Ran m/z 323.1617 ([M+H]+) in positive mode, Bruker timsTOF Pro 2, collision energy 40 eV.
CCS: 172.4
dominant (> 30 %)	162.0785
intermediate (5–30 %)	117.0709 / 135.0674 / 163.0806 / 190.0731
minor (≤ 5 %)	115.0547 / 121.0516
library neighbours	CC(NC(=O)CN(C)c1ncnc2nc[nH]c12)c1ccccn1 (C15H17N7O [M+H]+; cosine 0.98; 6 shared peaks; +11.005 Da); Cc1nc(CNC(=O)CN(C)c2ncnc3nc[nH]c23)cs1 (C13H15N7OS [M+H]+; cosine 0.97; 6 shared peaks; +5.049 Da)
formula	C17H18N6O
fragments	190.0731 C8H8N5O+, 162.0785 C7H8N5+, 121.0516 C5H5N4+, 117.0709 C9H9+
smiles	CN(CC(=O)NCC1Cc2ccccc21)c1ncnc2nc[nH]c12
